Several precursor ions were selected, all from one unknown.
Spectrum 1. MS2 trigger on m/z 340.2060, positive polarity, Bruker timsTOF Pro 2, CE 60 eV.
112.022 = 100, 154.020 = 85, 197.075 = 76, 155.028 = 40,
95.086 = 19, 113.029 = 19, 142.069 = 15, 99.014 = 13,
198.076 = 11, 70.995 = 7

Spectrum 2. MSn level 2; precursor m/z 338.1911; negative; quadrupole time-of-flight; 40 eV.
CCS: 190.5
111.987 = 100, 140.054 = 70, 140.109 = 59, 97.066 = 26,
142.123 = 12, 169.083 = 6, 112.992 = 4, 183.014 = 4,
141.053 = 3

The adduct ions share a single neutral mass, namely 339.1987 from 340.2060 as [M+H]+, 339.1984 from 338.1911 as [M-H]-.
Formula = C17H29N3O2S
Fragments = from the [M-H]- precursor, 142.123 C8H16NO-, 140.109 C8H14NO-, 140.054 C7H10NS-, 97.066 C6H9O-
Smiles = CC(C)Cc1ncc(CNC(=O)N(C)CC2CCCCC2O)s1
Name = 1-[(2-hydroxycyclohexyl)methyl]-1-methyl-3-{[2-(2-methylpropyl)-1,3-thiazol-5-yl]methyl}urea
